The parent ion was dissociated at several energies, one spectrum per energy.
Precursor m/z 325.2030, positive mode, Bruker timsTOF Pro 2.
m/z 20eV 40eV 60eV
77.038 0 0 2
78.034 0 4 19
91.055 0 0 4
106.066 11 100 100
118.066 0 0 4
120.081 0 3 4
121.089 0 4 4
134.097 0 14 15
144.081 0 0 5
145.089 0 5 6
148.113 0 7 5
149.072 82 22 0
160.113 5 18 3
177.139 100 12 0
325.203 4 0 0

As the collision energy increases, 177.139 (C11H17N2+) gives way to 106.066 (C7H8N+) as the dominant ion.
So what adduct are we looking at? [M+H]+. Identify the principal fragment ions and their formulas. 177.139 C11H17N2+, 160.113 C11H14N+, 149.072 C8H9N2O+, 134.097 C9H12N+, 106.066 C7H8N+, 78.034 C5H4N+. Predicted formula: C19H24N4O. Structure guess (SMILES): CC(NC(=O)N1Cc2ccccc2N(C)CC1C)c1ccccn1.
